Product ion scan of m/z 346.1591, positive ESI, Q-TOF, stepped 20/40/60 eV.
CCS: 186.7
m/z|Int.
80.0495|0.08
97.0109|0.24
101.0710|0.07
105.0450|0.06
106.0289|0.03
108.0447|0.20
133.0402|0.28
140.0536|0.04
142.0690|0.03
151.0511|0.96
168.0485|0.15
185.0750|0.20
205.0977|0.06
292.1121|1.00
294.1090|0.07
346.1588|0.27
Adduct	[M+H]+
Neutral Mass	345.1511
Precursor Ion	C18H24N3O2S+
Fragments	292.1121 C14H18N3O2S+, 185.0750 C8H13N2OS+, 168.0485 C8H10NOS+, 151.0511 C7H7N2O2+, 133.0402 C7H5N2O+, 108.0447 C6H6NO+, 97.0109 C5H5S+, 80.0495 C5H6N+
Formula	C18H23N3O2S
Rdbe	9
Groups	urea; pyridine; thiophene
Smiles	CCN(Cc1cccs1)C(=O)NCc1ccc(OCC2CC2)nc1
